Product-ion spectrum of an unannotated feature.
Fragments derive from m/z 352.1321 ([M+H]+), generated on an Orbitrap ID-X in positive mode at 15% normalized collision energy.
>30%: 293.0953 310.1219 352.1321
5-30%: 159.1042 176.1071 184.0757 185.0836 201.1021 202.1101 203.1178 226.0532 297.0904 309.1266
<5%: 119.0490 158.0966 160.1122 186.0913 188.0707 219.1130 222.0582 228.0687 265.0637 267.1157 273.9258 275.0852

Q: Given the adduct [M+H]+, what is the neutral mass? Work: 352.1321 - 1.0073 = 351.1248 Da.
Elemental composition C16H21N3O4S (-1.3 ppm, RDBE 8), picked from 40 formulas within 5 ppm.
Consistent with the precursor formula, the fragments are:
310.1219 C14H20N3O3S+, loss of ketene (C2H2O)
293.0953 C14H17N2O3S+, loss of C2H5NO
203.1178 C12H15N2O+, loss of C4H7NO3S
202.1101 C12H14N2O+, loss of C4H8NO3S
159.1042 C11H13N+, loss of C5H9N2O4S
Annotation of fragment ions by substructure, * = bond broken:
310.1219 *Nc1onc(CC)c1-c1ccc(C)c(S(=O)(=O)NCC)c1
293.0953 *c1onc(CC)c1-c1ccc(C)c(S(=O)(=O)NCC)c1
203.1178 *Nc1onc(CC)c1-c1ccc(C)c(*)c1
202.1101 *Nc1onc(CC)c1-c1ccc(C)c(*)c1
Thus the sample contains N-{3-ETHYL-4-[3-(ETHYLSULFAMOYL)-4-METHYLPHENYL]-1,2-OXAZOL-5-YL}ACETAMIDE (C16H21N3O4S), drawn as CCNS(=O)(=O)c1cc(-c2c(CC)noc2NC(C)=O)ccc1C.
